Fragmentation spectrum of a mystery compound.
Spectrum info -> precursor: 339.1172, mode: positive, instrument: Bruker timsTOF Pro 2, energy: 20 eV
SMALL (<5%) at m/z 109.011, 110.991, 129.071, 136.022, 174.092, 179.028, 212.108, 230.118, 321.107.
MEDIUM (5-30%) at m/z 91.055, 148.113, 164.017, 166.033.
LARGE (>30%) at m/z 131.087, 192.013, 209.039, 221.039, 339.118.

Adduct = [M+H]+
Formula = C19H18N2O2S
Name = N-[(2-phenylcyclopropyl)methyl]-2-[2-(thiophen-2-yl)-1,3-oxazol-4-yl]acetamide
Smiles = O=C(Cc1coc(-c2cccs2)n1)NCC1CC1c1ccccc1
